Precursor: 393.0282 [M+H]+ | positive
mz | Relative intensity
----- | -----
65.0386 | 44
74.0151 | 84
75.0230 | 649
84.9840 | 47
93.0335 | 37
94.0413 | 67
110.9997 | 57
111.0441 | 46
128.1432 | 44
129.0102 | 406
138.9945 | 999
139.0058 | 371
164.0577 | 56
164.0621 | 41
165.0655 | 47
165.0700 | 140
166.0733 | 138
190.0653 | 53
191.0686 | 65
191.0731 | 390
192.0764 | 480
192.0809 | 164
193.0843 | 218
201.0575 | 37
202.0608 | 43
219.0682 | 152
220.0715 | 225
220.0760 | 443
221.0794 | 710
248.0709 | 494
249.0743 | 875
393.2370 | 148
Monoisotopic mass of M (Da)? 392.0209. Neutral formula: C15H12ClF3N2O3S. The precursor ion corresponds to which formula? C15H13ClF3N2O3S+. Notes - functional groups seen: amide; sulfone; benzene ring; pyridine; trifluoromethyl; aryl chloride. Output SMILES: FC(F)(F)c1ccc(S(=O)(=O)CCNC(=O)c2ccc(Cl)cc2)nc1. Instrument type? Orbitrap ID-X, MSn scans merged into one pseudo-MS2. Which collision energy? stepped or merged NCE 20/40/45/60.
